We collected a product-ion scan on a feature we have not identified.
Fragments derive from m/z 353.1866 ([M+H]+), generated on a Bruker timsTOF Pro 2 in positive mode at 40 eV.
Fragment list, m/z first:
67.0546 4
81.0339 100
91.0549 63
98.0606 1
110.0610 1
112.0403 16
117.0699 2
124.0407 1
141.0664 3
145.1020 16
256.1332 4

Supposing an [M+H]+ ion, M works out to 353.1866 - 1.0073 = 352.1793 Da.
50 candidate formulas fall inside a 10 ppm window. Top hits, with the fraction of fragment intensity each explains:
C21H24N2O3 +1.8 ppm, 100%
C16H25ClN6O +4.2 ppm, 100%
C15H25N6O2P +4.7 ppm, 100%
Fragment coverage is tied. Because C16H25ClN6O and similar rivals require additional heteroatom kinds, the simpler C21H24N2O3 is chosen (+1.8 ppm; RDBE 11).
Top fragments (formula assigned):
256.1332 C16H18NO2+, loss of C5H7NO
145.1020 C11H13+, loss of C10H12N2O3
112.0403 C5H6NO2+, loss of C16H19NO
91.0549 C7H7+, loss of C14H18N2O3
81.0339 C5H5O+, loss of C16H20N2O2
67.0546 C5H7+, loss of C16H18N2O3
Record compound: 1-[(furan-2-yl)methyl]-5-oxo-N-[(1-phenylcyclobutyl)methyl]pyrrolidine-3-carboxamide [C21H24N2O3] O=C(NCC1(c2ccccc2)CCC1)C1CC(=O)N(Cc2ccco2)C1
